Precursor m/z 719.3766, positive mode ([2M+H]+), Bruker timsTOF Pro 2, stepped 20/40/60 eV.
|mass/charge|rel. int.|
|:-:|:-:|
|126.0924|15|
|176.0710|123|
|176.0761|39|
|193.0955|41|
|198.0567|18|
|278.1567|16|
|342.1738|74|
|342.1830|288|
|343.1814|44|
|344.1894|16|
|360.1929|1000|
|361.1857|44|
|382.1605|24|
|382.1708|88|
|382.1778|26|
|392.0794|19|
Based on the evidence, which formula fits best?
C19H25N3O4
Major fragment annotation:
360.1929 C19H26N3O4+, 342.1830 C19H24N3O3+, 176.0710 C10H10NO2+
SMILES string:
O=C1CCC(NC(=O)c2cc3c([nH]c2=O)CCCC3)C(C2CCCO2)N1
